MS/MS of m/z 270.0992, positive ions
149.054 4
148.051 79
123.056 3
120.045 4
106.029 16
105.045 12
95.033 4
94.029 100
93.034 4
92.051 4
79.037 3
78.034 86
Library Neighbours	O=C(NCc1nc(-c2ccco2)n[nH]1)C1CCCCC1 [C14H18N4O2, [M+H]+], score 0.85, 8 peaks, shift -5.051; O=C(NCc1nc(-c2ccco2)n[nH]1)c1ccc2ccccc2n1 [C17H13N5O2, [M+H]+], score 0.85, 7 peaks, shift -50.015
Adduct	[M+H]+
Formula	C13H11N5O2
Smiles	O=C(NCc1nc(-c2ccco2)n[nH]1)c1ccccn1
Instrument	Bruker timsTOF Pro 2
Collision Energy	40 eV
Ccs	160.0
